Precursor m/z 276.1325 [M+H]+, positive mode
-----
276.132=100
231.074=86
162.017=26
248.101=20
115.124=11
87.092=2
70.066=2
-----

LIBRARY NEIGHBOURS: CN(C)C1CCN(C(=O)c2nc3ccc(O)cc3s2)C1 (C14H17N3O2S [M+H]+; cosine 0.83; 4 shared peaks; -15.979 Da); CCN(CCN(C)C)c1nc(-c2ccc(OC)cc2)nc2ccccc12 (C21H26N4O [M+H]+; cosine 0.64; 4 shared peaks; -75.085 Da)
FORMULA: C12H16F3N3O
NEUTRAL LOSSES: C2H4 (ethylene) to 248.101, C2H7N (dimethylamine or ethylamine) to 231.074
DIAGNOSTIC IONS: 70.066 = pyrrolinium (proline/pyrrolidine immonium)
RDBE: 5
SMILES: CN(C)C1CCN(C(=O)c2c[nH]c(C(F)(F)F)c2)C1
INSTRUMENT: Bruker timsTOF Pro 2
COLLISION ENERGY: 20 eV
CCS: 160.0
